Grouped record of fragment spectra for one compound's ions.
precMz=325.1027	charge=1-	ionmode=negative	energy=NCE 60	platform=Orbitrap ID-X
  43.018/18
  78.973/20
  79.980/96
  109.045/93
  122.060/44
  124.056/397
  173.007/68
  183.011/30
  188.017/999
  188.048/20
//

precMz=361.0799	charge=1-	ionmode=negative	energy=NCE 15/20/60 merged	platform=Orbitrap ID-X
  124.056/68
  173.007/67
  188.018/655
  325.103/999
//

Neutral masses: 326.1100 from 325.1027 as [M-H]-, 326.1105 from 361.0799 as [M+Cl]-.
Q: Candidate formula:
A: C15H19FN2O3S
Q: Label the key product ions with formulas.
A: from the [M+Cl]- precursor, 325.103 C15H18FN2O3S-
Q: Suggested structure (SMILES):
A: Cc1cc(S(=O)(=O)NCCC(O)c2cccn2C)ccc1F
